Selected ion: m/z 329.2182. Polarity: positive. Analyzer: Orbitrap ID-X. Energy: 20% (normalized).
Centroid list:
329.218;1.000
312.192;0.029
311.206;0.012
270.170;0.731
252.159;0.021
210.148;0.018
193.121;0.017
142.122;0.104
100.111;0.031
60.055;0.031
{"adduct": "[M+H]+", "neutral_mass": "328.2111", "formula": "C15H28N4O4", "fragments": "270.170 C14H24NO4+; 142.122 C8H16NO+; 100.111 C6H14N+; 60.055 CH6N3+", "groups": "carboxylic acid, amide, alcohol, guanidine", "name": "Peramivir", "smiles": "CCC(CC)C(NC(C)=O)C1C(N=C(N)N)CC(C(=O)O)C1O"}
